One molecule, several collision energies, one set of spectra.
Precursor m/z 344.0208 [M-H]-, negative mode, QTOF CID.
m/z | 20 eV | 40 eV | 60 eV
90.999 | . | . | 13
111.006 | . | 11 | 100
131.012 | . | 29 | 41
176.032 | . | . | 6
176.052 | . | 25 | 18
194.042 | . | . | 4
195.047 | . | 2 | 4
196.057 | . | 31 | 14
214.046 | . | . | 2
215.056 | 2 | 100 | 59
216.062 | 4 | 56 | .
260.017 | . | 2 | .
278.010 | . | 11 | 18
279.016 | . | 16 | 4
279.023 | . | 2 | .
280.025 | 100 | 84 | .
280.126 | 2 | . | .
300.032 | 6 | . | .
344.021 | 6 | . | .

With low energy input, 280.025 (C13H8F2NO2S-) is the prominent product ion; with high energy input, 111.006 (C6HF2-) is.
- Main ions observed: 280.025 C13H8F2NO2S-; 278.010 C13H6F2NO2S-; 131.012 C6H2F3-; 111.006 C6HF2-; 90.999 C6F-
- Molecular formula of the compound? C14H10F3NO4S
- Give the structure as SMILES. c1(NS(=O)(=O)c2c(F)cc(F)cc2F)cccc(CC(=O)O)c1
- What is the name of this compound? 2-[3-(2,4,6-trifluorobenzenesulfonamido)phenyl]acetic acid
